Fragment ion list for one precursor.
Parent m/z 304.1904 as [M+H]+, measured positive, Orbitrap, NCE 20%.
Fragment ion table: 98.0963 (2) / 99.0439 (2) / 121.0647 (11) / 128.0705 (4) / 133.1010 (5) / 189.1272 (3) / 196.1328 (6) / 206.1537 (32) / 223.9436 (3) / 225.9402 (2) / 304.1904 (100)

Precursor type [M+H]+; M(neutral) = 304.1904 - 1.0073 = 303.1831 Da.
We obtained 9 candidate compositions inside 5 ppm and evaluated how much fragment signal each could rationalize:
C8H23F2N7O3 +0.3 ppm, 61%
C18H25NO3 -1.1 ppm, 93%
C12H26N5O2P +2.3 ppm, 93%
C11H25N7OS -3.3 ppm, 27%
C11H22FN7O2 +4.0 ppm, 93%
Candidate C18H25NO3 preferred (-1.1 ppm, RDBE 7); candidates such as C12H26N5O2P achieve the same coverage only with more heteroatom kinds.
Formulas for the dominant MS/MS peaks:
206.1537 C13H20NO+, loss of C5H6O2
196.1328 C11H18NO2+, loss of C7H8O
133.1010 C10H13+, loss of C8H13NO3
128.0705 C6H10NO2+, loss of C12H16O
121.0647 C8H9O+, loss of C10H17NO2
Likely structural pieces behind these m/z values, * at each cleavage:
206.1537 *N1CCCCC(c2ccc(OC)cc2)C1
196.1328 *C1CCCCN(C(=O)C2CCOC2)C1
121.0647 *C(*)c1ccc(OC)cc1
With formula C18H25NO3, the structure that explains the spectrum is COc1ccc(C2CCCCN(C(=O)C3CCOC3)C2)cc1.
